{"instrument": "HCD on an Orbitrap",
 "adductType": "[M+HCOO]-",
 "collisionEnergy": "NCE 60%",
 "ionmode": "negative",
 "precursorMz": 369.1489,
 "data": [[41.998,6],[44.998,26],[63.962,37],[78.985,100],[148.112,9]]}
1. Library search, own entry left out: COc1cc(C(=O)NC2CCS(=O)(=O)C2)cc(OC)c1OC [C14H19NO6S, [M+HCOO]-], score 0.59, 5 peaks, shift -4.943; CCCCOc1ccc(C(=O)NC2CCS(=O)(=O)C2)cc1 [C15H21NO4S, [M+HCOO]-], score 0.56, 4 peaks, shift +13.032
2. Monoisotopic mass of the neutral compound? 324.1508
3. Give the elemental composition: C16H24N2O3S
4. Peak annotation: 78.985 CH3O2S-; 63.962 O2S-; 41.998 CNO-
5. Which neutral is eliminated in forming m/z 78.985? C16H22N2O3
6. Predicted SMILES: CC(C)(C)c1ccc(NC(=O)N2CCC(S(C)(=O)=O)C2)cc1
